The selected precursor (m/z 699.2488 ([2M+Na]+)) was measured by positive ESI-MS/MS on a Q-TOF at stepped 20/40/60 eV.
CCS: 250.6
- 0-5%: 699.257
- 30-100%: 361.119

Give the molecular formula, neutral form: C17H15FN6O
Elemental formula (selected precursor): C34H30F2N12NaO2+
For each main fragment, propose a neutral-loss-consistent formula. 361.119 C17H15FN6NaO+
